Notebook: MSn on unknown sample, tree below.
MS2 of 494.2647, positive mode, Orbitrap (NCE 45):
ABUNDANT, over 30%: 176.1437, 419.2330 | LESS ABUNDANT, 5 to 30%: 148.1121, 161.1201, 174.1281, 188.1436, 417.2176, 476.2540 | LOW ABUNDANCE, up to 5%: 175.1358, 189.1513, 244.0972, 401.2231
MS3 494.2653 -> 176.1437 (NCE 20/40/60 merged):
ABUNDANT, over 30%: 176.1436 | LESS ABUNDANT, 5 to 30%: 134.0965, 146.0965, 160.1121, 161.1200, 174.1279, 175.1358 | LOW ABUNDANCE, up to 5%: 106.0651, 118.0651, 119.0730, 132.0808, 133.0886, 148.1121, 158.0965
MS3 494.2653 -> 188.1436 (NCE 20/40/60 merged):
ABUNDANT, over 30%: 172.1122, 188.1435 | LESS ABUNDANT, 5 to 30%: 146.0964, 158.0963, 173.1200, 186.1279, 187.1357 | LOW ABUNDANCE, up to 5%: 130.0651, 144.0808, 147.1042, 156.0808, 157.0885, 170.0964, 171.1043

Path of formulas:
C28H36N3O5+ -(C16H18N2O5)-> C12H18N+
C28H36N3O5+ -(C15H18N2O5)-> C13H18N+
Q: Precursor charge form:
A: [M+H]+
Q: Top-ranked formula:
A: C28H35N3O5
Q: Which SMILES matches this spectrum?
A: CC1(C)C2CC34C(=O)N(C)C2(CN3CCC4(C)O)CC12C(=O)Nc1c2ccc2c1OC=CC(C)(C)O2
Q: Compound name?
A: Paraherquamide
